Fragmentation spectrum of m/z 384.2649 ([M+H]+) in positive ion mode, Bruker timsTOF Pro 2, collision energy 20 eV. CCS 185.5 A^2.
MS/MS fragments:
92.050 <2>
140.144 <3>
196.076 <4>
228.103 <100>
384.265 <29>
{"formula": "C23H33N3O2", "smiles": "COc1cc(CNC2CC(C)(C)NC(C)(C)C2)ccc1OCc1ccncc1"}
